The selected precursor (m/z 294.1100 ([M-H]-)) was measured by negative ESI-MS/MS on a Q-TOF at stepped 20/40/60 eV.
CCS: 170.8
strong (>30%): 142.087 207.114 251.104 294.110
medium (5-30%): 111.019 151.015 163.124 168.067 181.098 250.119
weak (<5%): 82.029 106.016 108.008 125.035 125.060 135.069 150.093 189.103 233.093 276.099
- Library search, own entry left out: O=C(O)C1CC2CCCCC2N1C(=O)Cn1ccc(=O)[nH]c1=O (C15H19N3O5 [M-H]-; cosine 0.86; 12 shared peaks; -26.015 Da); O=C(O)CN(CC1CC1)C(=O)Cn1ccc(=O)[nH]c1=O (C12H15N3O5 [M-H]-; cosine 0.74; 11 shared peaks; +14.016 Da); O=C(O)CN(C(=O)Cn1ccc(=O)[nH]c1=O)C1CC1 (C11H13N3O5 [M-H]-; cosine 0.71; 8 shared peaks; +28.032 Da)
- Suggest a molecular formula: C13H17N3O5
- PRECURSOR_FORMULA: C13H16N3O5-
- Report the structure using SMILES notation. O=C(Cn1ccc(=O)[nH]c1=O)NC1(C(=O)O)CCCCC1
